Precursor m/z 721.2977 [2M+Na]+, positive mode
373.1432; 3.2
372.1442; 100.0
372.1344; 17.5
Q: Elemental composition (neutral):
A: C19H19N5O2
Q: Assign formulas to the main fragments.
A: 372.1442 C19H19N5NaO2+
Q: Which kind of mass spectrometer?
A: Bruker timsTOF Pro 2
Q: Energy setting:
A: stepped 20/40/60 eV
